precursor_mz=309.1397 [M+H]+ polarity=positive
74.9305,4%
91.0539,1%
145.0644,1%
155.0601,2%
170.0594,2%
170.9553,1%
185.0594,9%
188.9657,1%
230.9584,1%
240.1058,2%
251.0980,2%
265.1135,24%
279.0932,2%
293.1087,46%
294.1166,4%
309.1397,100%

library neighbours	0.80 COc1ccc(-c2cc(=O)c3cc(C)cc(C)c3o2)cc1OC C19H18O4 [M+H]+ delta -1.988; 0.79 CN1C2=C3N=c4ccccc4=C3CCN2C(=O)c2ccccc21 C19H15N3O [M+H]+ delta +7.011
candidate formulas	C19H17FN2O (-0.2 ppm), C13H25ClN2O2S (-0.3 ppm), C22H16N2 (+3.5 ppm); 17 CHNOPSFCl formulas within 5 ppm
formula	C19H17FN2O
smiles	COc1cccc(N2CCc3c(C)nc4c(F)cccc4c32)c1
instrument	Orbitrap ID-X
collision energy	merged NCE 20/60
